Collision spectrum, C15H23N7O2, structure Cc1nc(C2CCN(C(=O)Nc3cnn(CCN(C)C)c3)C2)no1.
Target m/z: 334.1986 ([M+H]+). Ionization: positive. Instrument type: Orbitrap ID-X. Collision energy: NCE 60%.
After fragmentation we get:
tall | 72.0805
medium | 44.0493; 70.0648
short | 42.0337; 57.0571; 95.0601
